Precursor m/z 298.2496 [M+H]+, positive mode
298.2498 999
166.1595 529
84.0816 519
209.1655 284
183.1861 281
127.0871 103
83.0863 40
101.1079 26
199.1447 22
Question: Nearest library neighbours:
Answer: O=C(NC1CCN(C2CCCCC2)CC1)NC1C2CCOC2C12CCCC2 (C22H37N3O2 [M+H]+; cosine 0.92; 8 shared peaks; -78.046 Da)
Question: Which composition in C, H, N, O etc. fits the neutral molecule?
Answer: C16H31N3O2
Question: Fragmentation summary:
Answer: 209.1655 C12H21N2O+; 183.1861 C11H23N2+; 166.1595 C11H20N+; 127.0871 C6H11N2O+; 84.0816 C5H10N+; 83.0863 C6H11+
Question: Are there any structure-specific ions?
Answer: 84.0816 = tetrahydropyridinium (piperidine type)
Question: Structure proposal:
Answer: C(=O)(NC(CC)CO)NC1CCCN(C2CCCCC2)C1
Question: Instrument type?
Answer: Bruker timsTOF Pro 2
Question: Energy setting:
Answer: 20/40/60 eV combined
Question: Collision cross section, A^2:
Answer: 182.2
